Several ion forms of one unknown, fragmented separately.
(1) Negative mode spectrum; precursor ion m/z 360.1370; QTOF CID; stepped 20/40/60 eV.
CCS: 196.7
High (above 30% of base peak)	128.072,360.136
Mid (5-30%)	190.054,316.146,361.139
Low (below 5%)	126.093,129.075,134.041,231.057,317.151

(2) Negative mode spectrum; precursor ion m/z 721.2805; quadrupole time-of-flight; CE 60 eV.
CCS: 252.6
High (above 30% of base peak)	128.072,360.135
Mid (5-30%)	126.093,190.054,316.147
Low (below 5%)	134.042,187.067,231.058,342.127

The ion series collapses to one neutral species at 361.1443 from 360.1370 as [M-H]-; 361.1439 from 721.2805 as [2M-H]-.
1. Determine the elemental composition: C18H20FN3O4
2. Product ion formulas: from the [M-H]- precursor, 316.146 C17H19FN3O2-, 231.057 C12H8FN2O2-, 128.072 C6H10NO2-, 126.093 C7H12NO-
3. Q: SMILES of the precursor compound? Cc1ccc(-c2noc(CCC(=O)N3CCCCC3C(=O)O)n2)cc1F
